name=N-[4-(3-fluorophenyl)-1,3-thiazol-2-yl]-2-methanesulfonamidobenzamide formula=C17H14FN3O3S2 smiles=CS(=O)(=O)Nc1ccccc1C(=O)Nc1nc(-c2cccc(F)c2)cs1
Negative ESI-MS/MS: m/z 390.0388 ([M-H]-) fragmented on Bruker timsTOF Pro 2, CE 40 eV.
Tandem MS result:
[
278.074;100.0
312.063;15.5 C16H11FN3OS-
192.017;13.1
193.024;9.7 C9H6FN2S-
160.052;6.5
191.029;5.0
]
Collision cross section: 187.9
